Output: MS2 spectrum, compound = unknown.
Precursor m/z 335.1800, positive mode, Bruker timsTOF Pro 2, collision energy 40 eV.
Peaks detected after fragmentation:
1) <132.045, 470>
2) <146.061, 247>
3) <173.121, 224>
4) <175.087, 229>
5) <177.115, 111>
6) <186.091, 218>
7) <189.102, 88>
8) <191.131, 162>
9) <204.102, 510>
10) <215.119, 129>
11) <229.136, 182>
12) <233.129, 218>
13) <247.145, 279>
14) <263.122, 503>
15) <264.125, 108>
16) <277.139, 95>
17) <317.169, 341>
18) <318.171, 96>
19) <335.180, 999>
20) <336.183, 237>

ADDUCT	[M+H]+
NEUTRAL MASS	334.1715
PRECURSOR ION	C18H27N2O2S+
FRAGMENTS	317.169 C18H25N2OS+; 263.122 C14H19N2OS+; 247.145 C14H19N2O2+; 204.102 C12H14NO2+; 175.087 C10H11N2O+; 173.121 C12H15N+; 146.061 C9H8NO+; 132.045 C8H6NO+
NEUTRAL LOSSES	H2O (water) to 317.169
FORMULA	C18H26N2O2S
RDBE	7
GROUPS	amide, alcohol, aniline nitrogen, thioether, benzene ring, piperidine
SMILES	C(CC)C1SCCN1C(=O)c1ccc(N2CCC(O)CC2)cc1
